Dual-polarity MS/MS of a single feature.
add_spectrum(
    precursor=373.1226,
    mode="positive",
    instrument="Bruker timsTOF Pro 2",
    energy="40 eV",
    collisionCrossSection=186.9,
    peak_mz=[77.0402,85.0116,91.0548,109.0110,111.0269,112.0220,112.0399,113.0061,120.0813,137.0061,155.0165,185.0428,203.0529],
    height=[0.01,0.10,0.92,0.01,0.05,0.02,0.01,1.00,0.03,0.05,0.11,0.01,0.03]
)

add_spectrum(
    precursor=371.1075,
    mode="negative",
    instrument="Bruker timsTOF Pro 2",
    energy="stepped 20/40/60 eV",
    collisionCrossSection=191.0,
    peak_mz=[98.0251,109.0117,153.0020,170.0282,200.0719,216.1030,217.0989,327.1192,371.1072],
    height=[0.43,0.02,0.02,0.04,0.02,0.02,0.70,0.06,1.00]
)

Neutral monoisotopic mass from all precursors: 372.1153 from 373.1226 as [M+H]+; 372.1148 from 371.1075 as [M-H]-.
- Elemental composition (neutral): C19H20N2O4S
- Assign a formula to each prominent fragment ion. from the [M+H]+ precursor, 155.0165 C7H7O2S+, 137.0061 C7H5OS+, 111.0269 C6H7S+, 91.0548 C7H7+, 85.0116 C4H5S+
- Structure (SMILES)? c1ccccc1CN1CC(C(=O)NC(CC(=O)O)c2cccs2)CC1=O
